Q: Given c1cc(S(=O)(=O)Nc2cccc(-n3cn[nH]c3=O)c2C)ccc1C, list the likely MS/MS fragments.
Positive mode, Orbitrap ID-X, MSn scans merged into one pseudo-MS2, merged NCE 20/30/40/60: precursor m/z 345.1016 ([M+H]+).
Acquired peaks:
strong (>30%): 106.065 [C7H8N+] 131.060 133.076 159.055 [C9H7N2O+] 173.082 [C9H9N4+] 189.077 [C9H9N4O+] 190.085 [C9H10N4O+] 345.101 [C16H17N4O3S+]
medium (5-30%): 79.054 [C6H7+] 91.054 [C7H7+] 104.049 [C7H6N+] 105.057 [C7H7N+] 117.057 132.068 146.071 [C8H8N3+] 155.016 [C7H7O2S+]
